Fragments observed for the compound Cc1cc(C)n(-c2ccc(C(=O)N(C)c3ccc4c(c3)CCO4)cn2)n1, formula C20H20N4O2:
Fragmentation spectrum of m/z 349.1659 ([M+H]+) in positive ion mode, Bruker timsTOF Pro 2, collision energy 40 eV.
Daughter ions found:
173.096 100
349.167 77 C20H21N4O2+
200.083 65 C11H10N3O+
148.077 19 C9H10NO+
253.098 17 C15H13N2O2+
202.098 16 C11H12N3O+
Collision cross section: 187.4
